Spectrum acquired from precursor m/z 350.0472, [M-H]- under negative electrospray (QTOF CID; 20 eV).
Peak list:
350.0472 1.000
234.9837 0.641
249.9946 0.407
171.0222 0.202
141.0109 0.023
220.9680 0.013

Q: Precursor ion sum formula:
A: C13H17ClNO6S-
Q: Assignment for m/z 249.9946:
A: C8H9ClNO4S-
Q: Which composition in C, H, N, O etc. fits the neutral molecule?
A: C13H18ClNO6S
Q: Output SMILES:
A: COc1cc(OC)c(S(=O)(=O)NC(C(=O)O)C(C)C)cc1Cl
